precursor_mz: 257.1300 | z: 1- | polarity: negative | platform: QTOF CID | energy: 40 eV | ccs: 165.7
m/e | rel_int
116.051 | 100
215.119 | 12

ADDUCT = [M-H]-
NEUTRAL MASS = 258.1368
CANDIDATE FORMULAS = C6H20FN6O2P (+1.3 ppm), C15H18N2O2 (+1.7 ppm), C9H20F2N2O4 (-7.1 ppm); 13 CHNOPSFCl formulas within 10 ppm
FORMULA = C15H18N2O2
GROUPS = amide, benzene ring, alkyne
SMILES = C#Cc1cccc(NC(=O)C(NC(C)=O)C(C)C)c1
